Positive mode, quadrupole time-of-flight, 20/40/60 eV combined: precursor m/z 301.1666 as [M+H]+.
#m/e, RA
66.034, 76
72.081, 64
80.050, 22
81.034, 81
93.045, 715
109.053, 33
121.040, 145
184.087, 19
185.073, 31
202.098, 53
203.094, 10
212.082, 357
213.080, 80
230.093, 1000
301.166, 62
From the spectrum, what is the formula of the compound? C16H20N4O2
Any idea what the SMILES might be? Cc1cnc(C(=O)NCC(c2ccco2)N2CCCC2)cn1
